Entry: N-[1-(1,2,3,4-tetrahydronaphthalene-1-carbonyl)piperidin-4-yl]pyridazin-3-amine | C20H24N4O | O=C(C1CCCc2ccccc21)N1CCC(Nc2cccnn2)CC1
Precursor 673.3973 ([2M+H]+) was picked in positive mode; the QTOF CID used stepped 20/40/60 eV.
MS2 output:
| mz | int | annotation |
| --- | --- | --- |
| 84.081 | 43 | C5H10N+ |
| 131.086 | 108 | C10H11+ |
| 179.130 | 253 | C9H15N4+ |
| 337.202 | 1000 | C20H25N4O+ |
